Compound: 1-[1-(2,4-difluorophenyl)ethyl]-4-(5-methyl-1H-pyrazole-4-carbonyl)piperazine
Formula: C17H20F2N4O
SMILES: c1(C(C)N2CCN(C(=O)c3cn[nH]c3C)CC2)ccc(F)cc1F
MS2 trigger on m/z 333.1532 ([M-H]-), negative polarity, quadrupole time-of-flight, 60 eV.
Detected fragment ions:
DOMINANT (over 30%): [108.033 [C5H4N2O-] 136.052 [C6H6N3O-] 148.052 [C7H6N3O-] 150.066 [C7H8N3O-] 164.083 [C8H10N3O-] 191.095 [C9H11N4O-] 219.125 [C11H15N4O-]]
INTERMEDIATE (5 to 30%): [80.037 [C4H4N2-] 109.040 [C5H5N2O-] 119.048 132.056 [C7H6N3-] 134.035 [C6H4N3O-] 149.061 [C7H7N3O-] 150.062 190.099 [C10H12N3O-]]
MINOR (up to 5%): [149.075]
Ion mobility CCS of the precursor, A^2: 187.7
